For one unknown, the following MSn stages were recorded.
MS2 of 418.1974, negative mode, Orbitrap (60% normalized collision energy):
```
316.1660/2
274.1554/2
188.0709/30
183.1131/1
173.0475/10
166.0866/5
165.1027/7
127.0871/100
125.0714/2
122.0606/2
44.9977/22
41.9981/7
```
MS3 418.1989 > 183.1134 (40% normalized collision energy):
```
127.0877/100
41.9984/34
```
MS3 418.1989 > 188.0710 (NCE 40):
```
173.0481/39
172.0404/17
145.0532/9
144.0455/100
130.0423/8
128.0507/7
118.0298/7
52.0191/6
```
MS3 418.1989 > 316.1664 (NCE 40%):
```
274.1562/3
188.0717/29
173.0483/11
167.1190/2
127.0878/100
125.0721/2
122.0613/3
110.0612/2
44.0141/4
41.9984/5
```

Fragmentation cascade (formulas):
C21H28N3O6- -(C12H13NO4)-> C9H15N2O2-
C21H28N3O6- -(C10H18N2O4)-> C11H10NO2-
C21H28N3O6- -(C4H6O3)-> C17H22N3O3-
- What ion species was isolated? [M+HCOO]-
- Best-fit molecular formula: C20H27N3O4
- Which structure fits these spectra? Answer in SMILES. CCC(=O)N1CCCCC1C(=O)NC1CC(=O)N(c2cccc(OC)c2)C1
